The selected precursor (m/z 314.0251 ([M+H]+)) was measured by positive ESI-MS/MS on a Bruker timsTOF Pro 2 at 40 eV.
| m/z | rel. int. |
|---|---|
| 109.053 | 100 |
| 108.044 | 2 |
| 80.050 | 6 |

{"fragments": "109.053 C6H7NO+, 80.050 C5H6N+", "formula": "C13H12ClNO4S", "groups": "phenol; methoxy; aniline nitrogen; sulfonamide; benzene ring; aryl chloride", "name": "5-chloro-N-(2-hydroxyphenyl)-2-methoxybenzene-1-sulfonamide", "smiles": "COc1ccc(Cl)cc1S(=O)(=O)Nc1ccccc1O"}
